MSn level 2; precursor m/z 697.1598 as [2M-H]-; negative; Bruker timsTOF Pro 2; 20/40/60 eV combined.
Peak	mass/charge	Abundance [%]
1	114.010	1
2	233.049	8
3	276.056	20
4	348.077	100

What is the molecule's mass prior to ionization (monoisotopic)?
349.0829
Candidate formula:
C16H16ClN3O4
What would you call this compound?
3-{[4-(4-chloro-1-methyl-1H-pyrrole-2-amido)phenyl]formamido}propanoic acid
What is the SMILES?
Cn1cc(Cl)cc1C(=O)Nc1ccc(C(=O)NCCC(=O)O)cc1
